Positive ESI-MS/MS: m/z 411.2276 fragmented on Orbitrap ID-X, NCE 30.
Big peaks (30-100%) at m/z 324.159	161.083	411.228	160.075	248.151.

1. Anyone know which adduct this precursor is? [M+H]+
2. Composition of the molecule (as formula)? C24H30N2O4
3. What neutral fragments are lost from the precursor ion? C4H9NO (morpholine) to 324.159
4. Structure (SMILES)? CC1(C)Cc2cccc(OCc3ccc(C(=O)NCCN4CCOCC4)cc3)c2O1
